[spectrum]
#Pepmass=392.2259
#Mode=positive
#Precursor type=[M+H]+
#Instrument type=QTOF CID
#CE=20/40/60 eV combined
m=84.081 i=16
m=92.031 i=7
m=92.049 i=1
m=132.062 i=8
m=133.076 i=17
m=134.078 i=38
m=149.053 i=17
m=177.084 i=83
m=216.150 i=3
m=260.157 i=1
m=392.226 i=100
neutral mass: 391.2184
formula: C20H27F2N5O
fragments: 177.084 C7H11F2N2O+, 149.053 C5H7F2N2O+, 134.078 C6H10F2N+, 133.076 C8H9N2+, 132.062 C6H8F2N+, 92.031 C3H4F2N+, 84.081 C5H10N+
groups: tertiary amine, urea, benzene ring, piperidine, pyrrolidine, imidazole
smiles: Cc1nc2ccccc2n1C1CCN(C(=O)NC2CCN(CC(F)F)C2)CC1
